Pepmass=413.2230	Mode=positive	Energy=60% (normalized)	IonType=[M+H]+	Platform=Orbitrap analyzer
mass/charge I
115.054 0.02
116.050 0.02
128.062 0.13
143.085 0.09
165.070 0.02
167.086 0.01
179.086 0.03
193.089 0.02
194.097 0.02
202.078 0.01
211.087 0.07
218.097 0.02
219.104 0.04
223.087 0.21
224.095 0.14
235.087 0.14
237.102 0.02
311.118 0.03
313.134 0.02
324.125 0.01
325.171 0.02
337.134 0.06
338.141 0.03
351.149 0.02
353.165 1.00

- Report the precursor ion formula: C27H29N2O2+
- Which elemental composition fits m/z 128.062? C10H8+
- Identify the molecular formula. C27H28N2O2
- What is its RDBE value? 15
- Compound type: Benzimidazoles / Phenylbenzimidazoles
- SMILES: CC(C)Oc1ccc(-n2cnc3cc(C=Cc4ccc(C(C)(C)O)cc4)ccc32)cc1
- Proper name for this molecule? (E)-LHF-535
